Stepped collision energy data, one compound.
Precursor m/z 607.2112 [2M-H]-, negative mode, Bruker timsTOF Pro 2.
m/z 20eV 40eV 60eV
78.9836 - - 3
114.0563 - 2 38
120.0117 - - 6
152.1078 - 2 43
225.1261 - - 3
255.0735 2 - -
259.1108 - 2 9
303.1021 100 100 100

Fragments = 303.1021 C12H19N2O5S-, 152.1078 C9H14NO-, 114.0563 C5H8NO2-
Formula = C12H20N2O5S
Name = (2R)-1-(1-methanesulfonylpiperidine-3-carbonyl)pyrrolidine-2-carboxylic acid
Smiles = CS(=O)(=O)N1CCCC(C(=O)N2CCCC2C(=O)O)C1
